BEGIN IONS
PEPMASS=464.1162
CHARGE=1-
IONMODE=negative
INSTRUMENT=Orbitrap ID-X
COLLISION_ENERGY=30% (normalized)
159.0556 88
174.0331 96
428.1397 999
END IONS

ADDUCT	[M+Cl]-
FORMULA	C20H23N5O4S
FRAGMENTS	428.1397 C20H22N5O4S-
SMILES	CCn1cnc(S(=O)(=O)N2CCC(C(=O)Nc3cccc(-c4ccno4)c3)CC2)c1
NAME	1-[(1-ETHYL-1H-IMIDAZOL-4-YL)SULFONYL]-N-[3-(1,2-OXAZOL-5-YL)PHENYL]PIPERIDINE-4-CARBOXAMIDE
